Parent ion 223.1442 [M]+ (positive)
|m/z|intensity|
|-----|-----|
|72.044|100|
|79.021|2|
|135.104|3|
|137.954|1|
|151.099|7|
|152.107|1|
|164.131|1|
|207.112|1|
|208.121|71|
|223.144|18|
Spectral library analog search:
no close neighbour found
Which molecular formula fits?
C12H19N2O2+
MS2 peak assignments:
208.121 C11H16N2O2+; 151.099 C9H13NO+; 72.044 C3H6NO+
Which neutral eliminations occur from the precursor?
CH3 (a methyl radical) to 208.121
Assign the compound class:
Phenoxy compounds
Functional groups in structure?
quaternary ammonium; carbamate; benzene ring
What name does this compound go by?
Neostigmine
Canonical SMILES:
CN(C)C(=O)Oc1cccc([N+](C)(C)C)c1
Instrument:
Orbitrap ID-X
Which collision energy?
NCE 45
